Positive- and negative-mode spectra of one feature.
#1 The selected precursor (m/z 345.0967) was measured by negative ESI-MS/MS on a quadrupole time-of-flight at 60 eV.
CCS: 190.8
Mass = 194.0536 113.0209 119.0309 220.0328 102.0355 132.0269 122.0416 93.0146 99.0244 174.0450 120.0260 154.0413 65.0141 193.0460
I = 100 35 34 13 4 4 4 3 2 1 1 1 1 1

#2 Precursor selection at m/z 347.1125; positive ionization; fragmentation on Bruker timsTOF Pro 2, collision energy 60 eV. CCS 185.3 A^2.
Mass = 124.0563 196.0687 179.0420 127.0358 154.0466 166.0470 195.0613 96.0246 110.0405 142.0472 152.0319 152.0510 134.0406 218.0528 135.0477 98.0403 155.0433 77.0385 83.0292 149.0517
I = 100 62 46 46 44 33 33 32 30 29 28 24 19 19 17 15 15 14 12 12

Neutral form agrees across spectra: 346.1040 from 345.0967 as [M-H]-, 346.1052 from 347.1125 as [M+H]+.
What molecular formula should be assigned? C17H13F3N4O. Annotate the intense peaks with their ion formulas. from the [M+H]+ precursor, 179.0420 C9H5F2N2+; 152.0510 C8H7FNO+; 124.0563 C7H7FN+; 110.0405 C6H5FN+; 96.0246 C5H3FN+. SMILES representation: O=C(CCc1cncc(F)c1)Nc1cc(-c2cccc(F)c2F)n[nH]1.
